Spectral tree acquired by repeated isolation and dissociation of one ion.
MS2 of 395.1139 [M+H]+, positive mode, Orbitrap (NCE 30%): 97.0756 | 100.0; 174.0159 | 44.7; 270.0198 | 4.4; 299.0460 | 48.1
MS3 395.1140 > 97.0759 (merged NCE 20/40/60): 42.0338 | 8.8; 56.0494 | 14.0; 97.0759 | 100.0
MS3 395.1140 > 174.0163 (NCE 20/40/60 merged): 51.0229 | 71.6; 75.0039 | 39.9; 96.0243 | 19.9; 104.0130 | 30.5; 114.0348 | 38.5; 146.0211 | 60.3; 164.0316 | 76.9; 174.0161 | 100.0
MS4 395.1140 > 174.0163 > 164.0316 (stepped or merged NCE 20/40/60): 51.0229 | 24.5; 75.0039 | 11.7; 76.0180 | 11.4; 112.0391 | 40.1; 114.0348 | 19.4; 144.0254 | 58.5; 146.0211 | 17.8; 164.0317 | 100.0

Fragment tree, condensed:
C18H18F3N4OS+ -(C13H9F3N2OS)-> C5H9N2+
C18H18F3N4OS+ -(C11H15N3S)-> C7H3F3NO+
formula: C18H17F3N4OS
smiles: Cc1cc(C)n(C(CNC(=O)c2ccc(C(F)(F)F)nc2)c2ccsc2)n1
